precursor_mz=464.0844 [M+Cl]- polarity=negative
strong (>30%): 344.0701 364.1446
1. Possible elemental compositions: C21H20FN3O4S (-2.0 ppm), C14H22F6NO5P (+2.4 ppm), C21H26ClF2NS2 (-3.1 ppm), C15H25ClF5NO3S (-3.2 ppm); 115 CHNOPSFCl formulas within 5 ppm
2. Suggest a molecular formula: C21H20FN3O4S
3. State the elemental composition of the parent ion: C21H20ClFN3O4S-
4. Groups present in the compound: amide, aniline nitrogen, sulfonamide, benzene ring, aryl fluoride
5. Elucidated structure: CCOc1ccc2ccccc2c1C(=O)Nc1cc2c(cc1F)N(C)S(=O)(=O)N2C
6. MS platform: Orbitrap ID-X
7. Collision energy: NCE 20
